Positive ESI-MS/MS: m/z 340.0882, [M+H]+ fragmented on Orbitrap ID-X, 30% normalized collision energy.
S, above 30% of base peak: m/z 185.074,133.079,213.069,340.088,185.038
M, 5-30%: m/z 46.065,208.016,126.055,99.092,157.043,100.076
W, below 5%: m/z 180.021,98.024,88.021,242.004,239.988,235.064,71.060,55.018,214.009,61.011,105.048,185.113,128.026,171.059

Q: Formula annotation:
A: C15H18ClN3O2S
Q: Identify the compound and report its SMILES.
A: CCN=C1SC(C(=O)Nc2ccc(Cl)cc2)CC(=O)N1CC
